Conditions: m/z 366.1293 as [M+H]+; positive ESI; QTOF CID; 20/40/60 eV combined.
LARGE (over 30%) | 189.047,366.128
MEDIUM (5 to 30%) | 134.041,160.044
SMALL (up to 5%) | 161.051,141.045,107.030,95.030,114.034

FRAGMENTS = 189.047 C10H6FN2O+; 161.051 C9H6FN2+
FORMULA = C17H20FN3O3S
SMILES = CS(=O)(=O)CC1CCCN(C(=O)c2ccn(-c3ccc(F)cc3)n2)C1
NAME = 1-[1-(4-fluorophenyl)-1H-pyrazole-3-carbonyl]-3-(methanesulfonylmethyl)piperidine
